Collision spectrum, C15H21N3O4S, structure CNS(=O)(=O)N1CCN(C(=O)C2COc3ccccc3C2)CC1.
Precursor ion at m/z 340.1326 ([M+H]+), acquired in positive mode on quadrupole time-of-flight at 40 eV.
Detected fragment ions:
77.039 4 C6H5+
79.055 4 C6H7+
87.092 35 C4H11N2+
103.055 5 C8H7+
105.070 76 C8H9+
133.065 100 C9H9O+
149.039 5
Ion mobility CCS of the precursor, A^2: 174.3
